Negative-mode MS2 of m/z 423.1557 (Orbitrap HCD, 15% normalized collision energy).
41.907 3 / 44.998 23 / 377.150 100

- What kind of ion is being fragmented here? [M+HCOO]-
- what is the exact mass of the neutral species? 378.1580
- Candidate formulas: C12H20F2N8O4 (-0.2 ppm), C18H26F3O3P (+0.9 ppm), C22H22N2O4 (-1.2 ppm), C14H24ClFN6O3 (-2.0 ppm), C11H27FN4O7S (-2.5 ppm); 46 CHNOPSFCl formulas within 5 ppm
- So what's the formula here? C22H22N2O4
- Fragment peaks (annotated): 377.150 C22H21N2O4-, 44.998 CHO2-
- What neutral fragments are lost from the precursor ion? CH2O2 (formic acid from the adduct) to 377.150
- Substructure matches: lactone; amide; benzene ring; piperidine
- Which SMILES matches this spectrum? N1(C(=O)Cc2ccc(NC(C)=O)cc2)CCCC2(C1)OC(=O)c1ccccc12
